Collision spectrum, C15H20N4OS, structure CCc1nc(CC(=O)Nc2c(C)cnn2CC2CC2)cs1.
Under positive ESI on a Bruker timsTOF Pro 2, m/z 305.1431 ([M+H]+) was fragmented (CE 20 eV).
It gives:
strong (>30%): 98.0719 [C4H8N3+] 152.1188 [C8H14N3+] 178.0979 [C9H12N3O+] 233.0862 [C11H13N4S+] 251.0967 [C11H15N4OS+] 305.1437 [C15H21N4OS+]
medium (5-30%): 126.0377 [C6H8NS+] 154.0326 [C7H8NOS+]
